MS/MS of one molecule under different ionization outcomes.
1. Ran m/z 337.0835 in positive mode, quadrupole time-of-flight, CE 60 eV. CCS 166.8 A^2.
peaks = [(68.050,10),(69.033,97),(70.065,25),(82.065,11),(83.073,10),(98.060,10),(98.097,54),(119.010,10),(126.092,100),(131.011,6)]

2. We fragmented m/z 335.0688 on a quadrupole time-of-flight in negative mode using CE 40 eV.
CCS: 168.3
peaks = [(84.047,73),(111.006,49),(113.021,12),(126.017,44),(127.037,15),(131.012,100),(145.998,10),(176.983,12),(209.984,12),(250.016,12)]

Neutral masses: 336.0762 from 337.0835 as [M+H]+, 336.0761 from 335.0688 as [M-H]-.
Question: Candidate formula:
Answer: C13H15F3N2O3S
Question: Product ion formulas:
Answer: from the [M-H]- precursor, 250.016 C9H7F3NO2S-, 209.984 C6H3F3NO2S-, 131.012 C6H2F3-, 113.021 C6H3F2-, 84.047 C4H6NO-
Question: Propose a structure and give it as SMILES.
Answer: CC(CN1CCCC1=O)NS(=O)(=O)c1cc(F)c(F)cc1F
